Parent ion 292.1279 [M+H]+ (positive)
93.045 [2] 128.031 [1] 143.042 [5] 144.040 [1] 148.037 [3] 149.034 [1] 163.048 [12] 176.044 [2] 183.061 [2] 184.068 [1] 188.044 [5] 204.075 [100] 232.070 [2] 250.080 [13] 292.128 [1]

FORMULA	C12H16F3N3O2
FRAGMENTS	250.080 C9H11F3N3O2+; 204.075 C8H9F3N3+; 188.044 C7H5F3N3+; 143.042 C6H5F2N2+
GROUPS	ester, pyrimidine, trifluoromethyl
SMILES	c1cnc(N(C)C(C)C(=O)OC(C)C)nc1C(F)(F)F
NAME	propan-2-yl 2-{methyl[4-(trifluoromethyl)pyrimidin-2-yl]amino}propanoate
INSTRUMENT	Bruker timsTOF Pro 2
COLLISION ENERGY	20/40/60 eV combined
